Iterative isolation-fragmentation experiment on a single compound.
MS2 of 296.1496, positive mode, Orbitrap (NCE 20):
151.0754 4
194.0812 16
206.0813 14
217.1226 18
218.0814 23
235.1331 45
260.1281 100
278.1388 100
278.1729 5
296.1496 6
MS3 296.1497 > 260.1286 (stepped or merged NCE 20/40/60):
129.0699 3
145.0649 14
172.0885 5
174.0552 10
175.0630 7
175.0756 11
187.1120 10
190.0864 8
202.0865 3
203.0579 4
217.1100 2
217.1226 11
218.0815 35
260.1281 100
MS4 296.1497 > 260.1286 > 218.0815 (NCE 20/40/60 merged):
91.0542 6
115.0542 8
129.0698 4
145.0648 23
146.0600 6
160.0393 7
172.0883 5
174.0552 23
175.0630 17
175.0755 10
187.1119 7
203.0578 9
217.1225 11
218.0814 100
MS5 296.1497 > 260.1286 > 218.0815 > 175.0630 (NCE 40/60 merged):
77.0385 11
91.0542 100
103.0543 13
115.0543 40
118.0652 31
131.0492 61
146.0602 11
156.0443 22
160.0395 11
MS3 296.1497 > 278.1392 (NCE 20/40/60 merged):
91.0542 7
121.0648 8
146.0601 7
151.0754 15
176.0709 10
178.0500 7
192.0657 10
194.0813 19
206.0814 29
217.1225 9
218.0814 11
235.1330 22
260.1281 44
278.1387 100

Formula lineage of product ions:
C15H22NO5+ -(H4O2)-> C15H18NO3+ -(C3H6)-> C12H12NO3+ -(C2H3O)-> C10H9NO2+
C15H22NO5+ -(H2O)-> C15H20NO4+
Q: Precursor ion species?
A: [M+H]+
Q: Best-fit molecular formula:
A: C15H21NO5
Q: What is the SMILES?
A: COc1c(C)c(OCC(O)C(C)(C)O)cc2c1CNC2=O
Q: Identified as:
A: Arcopiniol C
